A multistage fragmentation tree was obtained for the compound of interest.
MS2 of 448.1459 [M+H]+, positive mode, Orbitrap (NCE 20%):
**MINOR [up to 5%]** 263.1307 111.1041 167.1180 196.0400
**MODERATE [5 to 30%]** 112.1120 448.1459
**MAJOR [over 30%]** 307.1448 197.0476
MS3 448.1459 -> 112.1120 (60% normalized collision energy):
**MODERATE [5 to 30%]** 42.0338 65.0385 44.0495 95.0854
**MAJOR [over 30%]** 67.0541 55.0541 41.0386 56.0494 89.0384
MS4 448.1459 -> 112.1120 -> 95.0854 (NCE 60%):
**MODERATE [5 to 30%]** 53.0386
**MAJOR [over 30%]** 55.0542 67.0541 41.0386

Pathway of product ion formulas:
C22H27ClN3O3S+ -(C15H13ClN2O3S)-> C7H14N+ -(H3N)-> C7H11+
Question: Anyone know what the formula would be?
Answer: C22H26ClN3O3S
Question: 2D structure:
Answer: Cc1cc(Cl)ccc1N(CC(=O)NN=C1CCCCCC1)S(=O)(=O)c1ccccc1
